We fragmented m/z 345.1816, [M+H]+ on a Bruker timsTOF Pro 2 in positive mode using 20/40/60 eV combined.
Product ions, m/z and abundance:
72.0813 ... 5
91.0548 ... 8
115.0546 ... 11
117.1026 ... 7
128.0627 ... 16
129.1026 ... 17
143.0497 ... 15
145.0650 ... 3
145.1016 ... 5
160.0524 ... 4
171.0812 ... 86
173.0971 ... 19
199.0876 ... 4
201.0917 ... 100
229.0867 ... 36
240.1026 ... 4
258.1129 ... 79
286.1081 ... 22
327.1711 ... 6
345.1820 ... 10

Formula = C19H24N2O4
Smiles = CCCNC(=O)CNC(=O)COc1ccc2oc3c(c2c1)CCCC3
Name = 2-{8-oxatricyclo[7.4.0.0,2,7]trideca-1(9),2,4,6-tetraen-4-yloxy}-N-[(propylcarbamoyl)methyl]acetamide
